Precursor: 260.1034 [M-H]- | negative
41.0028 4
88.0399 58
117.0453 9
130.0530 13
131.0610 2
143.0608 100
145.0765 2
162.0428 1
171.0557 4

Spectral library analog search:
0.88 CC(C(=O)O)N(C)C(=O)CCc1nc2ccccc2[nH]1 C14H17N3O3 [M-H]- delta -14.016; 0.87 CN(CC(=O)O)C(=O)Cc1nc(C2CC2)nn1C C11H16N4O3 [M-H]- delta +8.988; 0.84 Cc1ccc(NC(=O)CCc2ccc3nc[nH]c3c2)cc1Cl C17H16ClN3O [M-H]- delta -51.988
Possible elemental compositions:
C8H16ClN7O (+0.7 ppm), C7H16N7O2P (+1.4 ppm), C8H15F4N3O2 (+2.4 ppm), C13H15N3O3 (-2.5 ppm); 8 CHNOPSFCl formulas within 5 ppm
Q: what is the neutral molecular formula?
C13H15N3O3
Major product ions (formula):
143.0608 C9H7N2-; 130.0530 C8H6N2-; 88.0399 C3H6NO2-
Which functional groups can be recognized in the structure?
carboxylic acid, amide, benzene ring, imidazole
Structure, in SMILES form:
CC(NC(=O)CCc1nc2ccccc2[nH]1)C(=O)O
Instrument:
Orbitrap ID-X
Collision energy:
NCE 60%
